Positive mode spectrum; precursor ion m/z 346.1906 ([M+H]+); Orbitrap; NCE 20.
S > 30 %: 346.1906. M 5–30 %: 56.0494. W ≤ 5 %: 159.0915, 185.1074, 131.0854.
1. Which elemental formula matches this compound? C22H23N3O
2. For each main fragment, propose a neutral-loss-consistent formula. 56.0494 C3H6N+
3. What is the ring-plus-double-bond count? 13
4. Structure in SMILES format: Cc1cccc(CC(=O)N2CC(n3c(C4CC4)nc4ccccc43)C2)c1
